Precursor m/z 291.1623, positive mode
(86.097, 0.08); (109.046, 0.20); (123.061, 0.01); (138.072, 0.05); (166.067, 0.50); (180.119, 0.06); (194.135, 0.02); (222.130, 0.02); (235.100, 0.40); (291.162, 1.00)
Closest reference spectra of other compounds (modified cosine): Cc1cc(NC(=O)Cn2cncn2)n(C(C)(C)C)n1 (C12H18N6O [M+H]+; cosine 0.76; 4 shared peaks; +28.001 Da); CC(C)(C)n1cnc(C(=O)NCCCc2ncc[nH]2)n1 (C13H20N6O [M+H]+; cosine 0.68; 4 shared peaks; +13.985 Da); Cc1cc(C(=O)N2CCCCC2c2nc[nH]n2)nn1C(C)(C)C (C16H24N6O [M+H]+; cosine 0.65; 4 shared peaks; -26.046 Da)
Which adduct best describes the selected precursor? [M+H]+
Monoisotopic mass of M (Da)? 290.1543
So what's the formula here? C15H19FN4O
Annotated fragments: 235.100 C11H12FN4O+, 166.067 C9H9FNO+, 109.046 C7H6F+
Enter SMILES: CC(C)(C)N(Cc1ccc(F)cc1)C(=O)Cn1ccnn1
MS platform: Bruker timsTOF Pro 2
Energy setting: 20 eV
Collision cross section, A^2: 172.9
